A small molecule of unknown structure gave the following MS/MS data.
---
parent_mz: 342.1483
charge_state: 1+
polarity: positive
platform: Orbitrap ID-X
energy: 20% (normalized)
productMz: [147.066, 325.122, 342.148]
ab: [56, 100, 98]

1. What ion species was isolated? [M+H]+
2. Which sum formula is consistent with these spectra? C18H20ClN5
3. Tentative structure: NC1(Cc2ccc(Cl)cc2)CCN(c2ncnc3[nH]ccc23)CC1
